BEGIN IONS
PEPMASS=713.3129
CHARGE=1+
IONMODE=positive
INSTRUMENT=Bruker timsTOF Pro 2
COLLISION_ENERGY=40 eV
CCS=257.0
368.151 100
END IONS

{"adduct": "[2M+Na]+", "formula": "C17H23N5OS", "fragments": "368.151 C17H23N5NaOS+"}
